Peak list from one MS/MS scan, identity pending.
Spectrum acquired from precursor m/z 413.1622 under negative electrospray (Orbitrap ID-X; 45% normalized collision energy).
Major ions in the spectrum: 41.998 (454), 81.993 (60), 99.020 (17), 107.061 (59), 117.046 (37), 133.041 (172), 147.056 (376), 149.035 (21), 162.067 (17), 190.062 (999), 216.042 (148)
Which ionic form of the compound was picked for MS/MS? [M-H]-. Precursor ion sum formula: C24H21N4O3-. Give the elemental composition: C24H22N4O3. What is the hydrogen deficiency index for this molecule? 16. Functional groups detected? imide, urea, benzene ring. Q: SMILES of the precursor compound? Cc1ccc(-c2cccc(CNC(=O)Nc3cccc(N4C(=O)CNC4=O)c3)c2)cc1. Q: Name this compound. 1-[3-(2,5-dioxoimidazolidin-1-yl)phenyl]-3-({4'-methyl-[1,1'-biphenyl]-3-yl}methyl)urea.
